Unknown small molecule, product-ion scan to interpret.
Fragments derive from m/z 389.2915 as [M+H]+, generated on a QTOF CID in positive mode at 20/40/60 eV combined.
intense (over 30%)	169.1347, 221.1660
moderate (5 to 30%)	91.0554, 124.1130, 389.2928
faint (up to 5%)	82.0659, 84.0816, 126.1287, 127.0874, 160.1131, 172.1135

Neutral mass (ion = [M+H]+): 389.2915 - 1.0073 = 388.2842 Da.
10 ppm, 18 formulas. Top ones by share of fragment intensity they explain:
C22H36N4O2 +1.0 ppm, 97%
C19H37FN4O3 -1.9 ppm, 72%
C20H41N2O3P -3.2 ppm, 75%
C15H33FN10O +5.0 ppm, 94%
Fragment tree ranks C22H36N4O2 first (+1.0 ppm, RDBE 7).
Fragment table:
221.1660 C13H21N2O+, loss of C9H16N2O
169.1347 C9H17N2O+, loss of C13H20N2O
160.1131 C11H14N+, loss of C11H23N3O2
127.0874 C6H11N2O+, loss of C16H26N2O
126.1287 C8H16N+, loss of C14H21N3O2
124.1130 C8H14N+, loss of C14H23N3O2
91.0554 C7H7+, loss of C15H30N4O2; benzyl/tropylium
Each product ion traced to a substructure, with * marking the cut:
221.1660 *N(C)CC1(O)CCN(Cc2ccccc2)C1
169.1347 *C(=O)NCC1CCN(CCC)C1
160.1131 *C1(*)CCN(Cc2ccccc2)C1
126.1287 *CC1CCN(CCC)C1
What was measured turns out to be CCCN1CCC(CNC(=O)N(C)CC2(O)CCN(Cc3ccccc3)C2)C1, i.e. C22H36N4O2.
